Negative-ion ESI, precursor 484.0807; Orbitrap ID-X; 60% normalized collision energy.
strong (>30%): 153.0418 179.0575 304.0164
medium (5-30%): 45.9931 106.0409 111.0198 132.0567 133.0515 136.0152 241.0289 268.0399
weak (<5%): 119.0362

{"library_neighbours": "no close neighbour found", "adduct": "[M-H]-", "formula": "C20H17Cl2N9O2", "groups": "nitro, benzene ring, pyridine, imidazole, pyrimidine, aryl chloride", "smiles": "Nc1nc(NCCNc2ncc(-n3ccnc3)c(-c3ccc(Cl)cc3Cl)n2)ccc1[N+](=O)[O-]"}
